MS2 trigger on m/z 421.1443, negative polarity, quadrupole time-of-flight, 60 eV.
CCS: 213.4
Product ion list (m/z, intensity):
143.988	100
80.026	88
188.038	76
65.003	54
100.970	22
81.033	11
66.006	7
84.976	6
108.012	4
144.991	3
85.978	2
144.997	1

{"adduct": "[M+HCOO]-", "formula": "C19H24N2O4S", "smiles": "Cc1oc(C(=O)NCC2(c3ccccc3)CCC2)cc1S(=O)(=O)N(C)C"}
